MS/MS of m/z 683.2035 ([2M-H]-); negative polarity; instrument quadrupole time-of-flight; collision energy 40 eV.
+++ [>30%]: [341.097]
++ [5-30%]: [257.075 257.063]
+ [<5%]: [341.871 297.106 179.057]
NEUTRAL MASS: 342.1050
FORMULA: C15H19FN2O4S
